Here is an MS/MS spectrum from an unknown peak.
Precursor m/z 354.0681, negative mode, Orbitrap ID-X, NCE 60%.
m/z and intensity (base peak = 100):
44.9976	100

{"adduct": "[M+HCOO]-", "formula": "C14H16ClN3OS", "groups": "amide; benzene ring; piperidine; thiazole; aryl chloride", "smiles": "C1CN(c2nc3c(C)cc(Cl)cc3s2)CCC1C(N)=O"}
